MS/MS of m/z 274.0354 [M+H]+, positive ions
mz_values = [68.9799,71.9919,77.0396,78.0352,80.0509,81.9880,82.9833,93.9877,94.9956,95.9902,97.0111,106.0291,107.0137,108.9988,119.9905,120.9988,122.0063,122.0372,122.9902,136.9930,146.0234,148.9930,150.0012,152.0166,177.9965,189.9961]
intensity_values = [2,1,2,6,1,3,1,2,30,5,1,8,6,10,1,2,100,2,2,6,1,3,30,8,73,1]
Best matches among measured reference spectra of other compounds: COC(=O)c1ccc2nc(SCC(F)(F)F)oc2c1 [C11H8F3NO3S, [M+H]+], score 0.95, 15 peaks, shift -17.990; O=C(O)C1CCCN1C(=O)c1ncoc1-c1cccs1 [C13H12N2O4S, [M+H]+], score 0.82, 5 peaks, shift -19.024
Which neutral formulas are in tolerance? C8H10F3NO4S (-0.5 ppm), C11H9F2NO3S (+3.7 ppm), C11H4FN5O3 (-6.2 ppm), C10H12Cl2F3N (-6.5 ppm), C7H16NO4PS2 (+8.4 ppm); 35 CHNOPSFCl formulas within 10 ppm
Candidate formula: C11H9F2NO3S
For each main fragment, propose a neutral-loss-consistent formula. 152.0166 C7H6NOS+; 150.0012 C7H4NOS+; 122.0063 C6H4NS+
What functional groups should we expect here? ester; methoxy; thioether; benzene ring
Can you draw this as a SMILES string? COC(=O)c1ccc2nc(SCC(F)F)oc2c1
Identify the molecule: methyl 2-[(2,2-difluoroethyl)sulfanyl]-1,3-benzoxazole-6-carboxylate
MS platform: Bruker timsTOF Pro 2
CE: 60 eV
